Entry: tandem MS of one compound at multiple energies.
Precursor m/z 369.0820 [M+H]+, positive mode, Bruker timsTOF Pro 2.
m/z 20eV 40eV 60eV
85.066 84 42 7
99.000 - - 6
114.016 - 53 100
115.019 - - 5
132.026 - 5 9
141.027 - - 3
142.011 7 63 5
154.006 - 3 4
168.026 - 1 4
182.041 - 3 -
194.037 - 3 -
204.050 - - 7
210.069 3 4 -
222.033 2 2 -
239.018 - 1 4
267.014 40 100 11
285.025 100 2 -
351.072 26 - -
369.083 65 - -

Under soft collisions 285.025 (C12H8ClF2N2O2+) leads; under hard collisions 114.016 (C5H2F2N+) leads.
Question: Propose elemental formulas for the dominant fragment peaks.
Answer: 351.072 C17H14ClF2N2O2+; 285.025 C12H8ClF2N2O2+; 267.014 C12H6ClF2N2O+; 142.011 C6H2F2NO+; 114.016 C5H2F2N+; 85.066 C5H9O+
Question: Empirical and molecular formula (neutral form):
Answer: C17H15ClF2N2O3
Question: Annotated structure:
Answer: O=C(Nc1cc(Cl)ccc1OCC1CCCO1)c1ncc(F)cc1F
